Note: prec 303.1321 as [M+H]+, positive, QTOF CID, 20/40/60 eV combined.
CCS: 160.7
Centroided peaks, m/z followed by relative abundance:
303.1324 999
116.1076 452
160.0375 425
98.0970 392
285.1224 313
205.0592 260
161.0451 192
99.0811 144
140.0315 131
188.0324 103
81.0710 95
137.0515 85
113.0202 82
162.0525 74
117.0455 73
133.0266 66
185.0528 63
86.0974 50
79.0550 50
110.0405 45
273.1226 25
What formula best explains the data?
C14H17F3N2O2
Give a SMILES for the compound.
CC1(C)OCCC1NC(=O)Cc1cnccc1C(F)(F)F
